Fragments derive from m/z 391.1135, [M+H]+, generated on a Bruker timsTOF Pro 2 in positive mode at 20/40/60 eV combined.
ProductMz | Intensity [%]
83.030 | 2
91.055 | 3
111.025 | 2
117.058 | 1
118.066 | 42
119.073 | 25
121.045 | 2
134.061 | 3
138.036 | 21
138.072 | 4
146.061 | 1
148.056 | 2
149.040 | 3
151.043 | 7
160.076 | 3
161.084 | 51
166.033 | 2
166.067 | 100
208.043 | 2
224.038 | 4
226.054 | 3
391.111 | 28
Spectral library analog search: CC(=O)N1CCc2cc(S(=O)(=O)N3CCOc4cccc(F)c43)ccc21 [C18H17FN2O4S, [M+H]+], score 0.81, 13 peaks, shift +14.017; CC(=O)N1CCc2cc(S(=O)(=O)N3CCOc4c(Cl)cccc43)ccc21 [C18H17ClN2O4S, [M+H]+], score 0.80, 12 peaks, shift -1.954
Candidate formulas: C18H18N2O8 (-0.2 ppm), C15H26F3O2PS2 (-0.4 ppm), C16H26ClF3OS2 (-0.9 ppm), C19H19FN2O4S (+3.2 ppm), C11H15F5N6O4 (-3.3 ppm); 170 CHNOPSFCl formulas within 10 ppm
So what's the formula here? C19H19FN2O4S
Assign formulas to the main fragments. 166.067 C9H9FNO+; 138.072 C8H9FN+; 138.036 C7H5FNO+; 119.073 C8H9N+
Functional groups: amide, aniline nitrogen, sulfonamide, benzene ring, aryl fluoride
Annotated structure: O=C(C)N1CCc2cc(S(=O)(=O)N3CC(C)Oc4cc(F)ccc43)ccc21
Identified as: 1-{5-[(7-fluoro-2-methyl-3,4-dihydro-2H-1,4-benzoxazin-4-yl)sulfonyl]-2,3-dihydro-1H-indol-1-yl}ethan-1-one
